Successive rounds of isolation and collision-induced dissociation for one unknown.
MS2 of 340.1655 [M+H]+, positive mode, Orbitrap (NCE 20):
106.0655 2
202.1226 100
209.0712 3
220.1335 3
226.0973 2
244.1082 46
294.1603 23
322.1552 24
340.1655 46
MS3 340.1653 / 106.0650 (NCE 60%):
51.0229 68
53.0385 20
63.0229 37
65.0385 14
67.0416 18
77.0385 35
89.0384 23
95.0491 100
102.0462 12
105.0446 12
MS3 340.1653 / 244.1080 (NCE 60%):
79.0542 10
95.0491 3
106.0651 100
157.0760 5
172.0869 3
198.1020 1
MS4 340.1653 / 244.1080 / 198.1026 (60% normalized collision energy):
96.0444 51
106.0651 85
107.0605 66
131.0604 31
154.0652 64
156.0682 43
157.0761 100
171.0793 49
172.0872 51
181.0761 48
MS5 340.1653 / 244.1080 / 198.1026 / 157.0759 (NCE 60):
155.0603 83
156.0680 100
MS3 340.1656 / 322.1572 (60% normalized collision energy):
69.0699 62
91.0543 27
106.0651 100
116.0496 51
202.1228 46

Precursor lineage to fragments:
C19H22N3O3+, minus C12H14N2O3 gives C7H8N+
C19H22N3O3+, minus C6H8O gives C13H14N3O2+, minus CH2O2 gives C12H12N3+, minus C2H3N gives C10H9N2+
C19H22N3O3+, minus H2O gives C19H20N3O2+
Candidate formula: C19H21N3O3
Give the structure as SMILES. c1ccc(C(=O)O)nc1NCc1cccc(NC(=O)C2CCCC2)c1
